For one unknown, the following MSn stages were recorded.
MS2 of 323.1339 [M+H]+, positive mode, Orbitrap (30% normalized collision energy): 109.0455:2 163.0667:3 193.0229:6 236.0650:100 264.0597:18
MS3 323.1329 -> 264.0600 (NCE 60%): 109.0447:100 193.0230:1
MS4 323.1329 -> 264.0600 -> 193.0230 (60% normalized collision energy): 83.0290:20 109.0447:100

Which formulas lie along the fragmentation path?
C15H20FN4OS+ -(C3H9N)-> C12H11FN3OS+ -(C3H5NO)-> C9H6FN2S+
formula: C15H19FN4OS
smiles: CC(C)NC(=O)CN(C)c1nnc(Cc2ccc(F)cc2)s1
